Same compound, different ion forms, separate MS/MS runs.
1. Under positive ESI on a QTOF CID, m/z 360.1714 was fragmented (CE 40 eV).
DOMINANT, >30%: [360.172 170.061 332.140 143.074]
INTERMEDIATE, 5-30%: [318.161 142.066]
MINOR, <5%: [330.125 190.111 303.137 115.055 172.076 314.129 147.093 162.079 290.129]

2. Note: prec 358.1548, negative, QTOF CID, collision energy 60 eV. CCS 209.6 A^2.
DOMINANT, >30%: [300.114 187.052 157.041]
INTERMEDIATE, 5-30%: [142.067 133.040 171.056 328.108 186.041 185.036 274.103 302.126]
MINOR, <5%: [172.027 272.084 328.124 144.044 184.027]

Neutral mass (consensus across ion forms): 359.1641 from 360.1714 as [M+H]+, 359.1621 from 358.1548 as [M-H]-
Which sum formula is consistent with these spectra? C22H21N3O2. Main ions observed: from the [M+H]+ precursor, 332.140 C20H18N3O2+, 318.161 C20H20N3O+, 170.061 C11H8NO+, 143.074 C10H9N+, 142.066 C10H8N+. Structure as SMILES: CCN1C(=O)CCc2cc(NC(=O)c3ccc4nc(C)ccc4c3)ccc21.
